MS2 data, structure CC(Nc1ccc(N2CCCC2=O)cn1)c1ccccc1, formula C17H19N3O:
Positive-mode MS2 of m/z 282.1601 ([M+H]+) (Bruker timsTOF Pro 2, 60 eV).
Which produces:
[
[77.0389]=78 = C6H5+
[79.0546]=53 = C6H7+
[83.0603]=4
[93.0449]=4 = C5H5N2+
[94.0524]=9 = C5H6N2+
[95.0606]=9 = C5H7N2+
[103.0546]=43 = C8H7+
[105.0702]=100 = C8H9+
[106.0654]=8 = C7H8N+
[116.0499]=4 = C8H6N+
[122.0718]=14 = C6H8N3+
[132.0684]=5 = C8H8N2+
[133.0763]=8 = C8H9N2+
[161.0711]=26 = C9H9N2O+
[178.0982]=15 = C9H12N3O+
]
CCS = 169.0
